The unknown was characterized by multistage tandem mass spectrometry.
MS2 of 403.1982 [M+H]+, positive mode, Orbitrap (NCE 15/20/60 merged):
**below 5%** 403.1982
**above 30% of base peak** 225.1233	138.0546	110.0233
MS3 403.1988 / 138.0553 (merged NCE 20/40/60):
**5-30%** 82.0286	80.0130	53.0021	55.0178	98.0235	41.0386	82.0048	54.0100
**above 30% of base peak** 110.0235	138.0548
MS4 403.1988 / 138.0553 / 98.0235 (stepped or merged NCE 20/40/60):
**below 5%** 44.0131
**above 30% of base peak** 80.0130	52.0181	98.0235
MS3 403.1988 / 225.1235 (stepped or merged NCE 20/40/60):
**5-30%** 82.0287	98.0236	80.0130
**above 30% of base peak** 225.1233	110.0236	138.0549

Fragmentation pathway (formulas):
C20H27N4O5+, minus C13H19N3O3 gives C7H8NO2+, minus C3H4 gives C4H4NO2+
C20H27N4O5+, minus C9H10N2O2 gives C11H17N2O3+
- Which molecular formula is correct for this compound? C20H26N4O5
- Propose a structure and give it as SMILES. Cc1cc(N2CC34C=CC(O3)C(C(=O)NCCCN3CCOCC3)C4C2=O)no1
